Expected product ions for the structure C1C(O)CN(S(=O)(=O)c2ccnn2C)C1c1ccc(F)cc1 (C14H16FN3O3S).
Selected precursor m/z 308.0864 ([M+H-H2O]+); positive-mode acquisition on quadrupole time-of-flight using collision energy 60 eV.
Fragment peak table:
big peaks (above 30% of base peak): m/z 146.052 [C10H7F+]; 162.075
small peaks (below 5%): m/z 113.073
